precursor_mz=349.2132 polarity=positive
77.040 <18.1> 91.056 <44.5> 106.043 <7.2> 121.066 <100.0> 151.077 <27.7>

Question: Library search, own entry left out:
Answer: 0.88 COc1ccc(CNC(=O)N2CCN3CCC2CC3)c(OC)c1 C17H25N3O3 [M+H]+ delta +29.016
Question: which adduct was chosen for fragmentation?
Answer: [M+H]+
Question: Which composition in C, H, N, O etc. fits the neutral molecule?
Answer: C19H28N2O4
Question: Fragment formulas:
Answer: 151.077 C9H11O2+; 121.066 C8H9O+; 91.056 C7H7+
Question: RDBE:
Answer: 7
Question: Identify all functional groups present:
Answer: amide; methoxy; tertiary amine; benzene ring; pyrrolidine
Question: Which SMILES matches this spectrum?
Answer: C(c1ccc(OC)cc1OC)N1CC(OC)CC1C(=O)N1CCCC1
Question: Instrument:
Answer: Bruker timsTOF Pro 2
Question: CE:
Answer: 60 eV
Question: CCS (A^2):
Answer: 179.9
